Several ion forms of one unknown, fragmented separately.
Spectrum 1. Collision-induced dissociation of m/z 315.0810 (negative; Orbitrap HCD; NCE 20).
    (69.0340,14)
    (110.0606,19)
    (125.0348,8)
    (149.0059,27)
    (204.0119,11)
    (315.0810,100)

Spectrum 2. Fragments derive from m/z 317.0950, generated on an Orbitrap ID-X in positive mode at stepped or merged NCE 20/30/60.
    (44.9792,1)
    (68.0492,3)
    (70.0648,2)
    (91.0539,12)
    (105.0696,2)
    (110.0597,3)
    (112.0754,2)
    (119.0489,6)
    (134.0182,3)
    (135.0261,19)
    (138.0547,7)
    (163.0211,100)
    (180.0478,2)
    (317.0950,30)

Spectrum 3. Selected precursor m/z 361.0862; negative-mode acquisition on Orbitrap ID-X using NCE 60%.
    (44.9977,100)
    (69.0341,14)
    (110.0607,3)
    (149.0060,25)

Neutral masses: 316.0883 from 315.0810 as [M-H]-; 316.0877 from 317.0950 as [M+H]+; 316.0880 from 361.0862 as [M+HCOO]-.
Determine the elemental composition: C16H16N2O3S. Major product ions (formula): from the [M+HCOO]- precursor, 149.0060 C8H5OS-; 110.0607 C6H8NO-; 69.0341 C4H5O-. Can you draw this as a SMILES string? Cc1noc(C)c1CC(=O)NCc1cc(-c2ccco2)cs1.
